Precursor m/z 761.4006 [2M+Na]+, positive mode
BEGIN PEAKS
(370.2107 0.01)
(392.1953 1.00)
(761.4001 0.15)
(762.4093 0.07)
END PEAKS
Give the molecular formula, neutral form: C21H27N3O3. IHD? 10. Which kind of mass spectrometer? Bruker timsTOF Pro 2. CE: 20 eV. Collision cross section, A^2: 279.3.
